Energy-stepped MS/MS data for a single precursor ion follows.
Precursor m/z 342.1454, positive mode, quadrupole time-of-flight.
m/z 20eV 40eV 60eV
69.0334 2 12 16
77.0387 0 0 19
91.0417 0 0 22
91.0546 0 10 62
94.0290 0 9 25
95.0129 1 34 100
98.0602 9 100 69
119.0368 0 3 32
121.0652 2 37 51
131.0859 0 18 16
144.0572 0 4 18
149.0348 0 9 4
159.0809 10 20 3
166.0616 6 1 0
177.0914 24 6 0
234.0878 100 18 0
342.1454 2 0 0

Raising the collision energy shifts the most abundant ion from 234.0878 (C11H12N3O3+) to 95.0129 (C5H3O2+).
adduct: [M+H]+
fragments: 234.0878 C11H12N3O3+; 177.0914 C11H13O2+; 159.0809 C11H11O+; 131.0859 C10H11+; 121.0652 C8H9O+; 98.0602 C5H8NO+; 95.0129 C5H3O2+; 94.0290 C5H4NO+
formula: C18H19N3O4
smiles: c1cccc(C)c1OCCCC(=O)NCc1noc(-c2ccco2)n1
name: N-{[5-(furan-2-yl)-1,2,4-oxadiazol-3-yl]methyl}-4-(2-methylphenoxy)butanamide
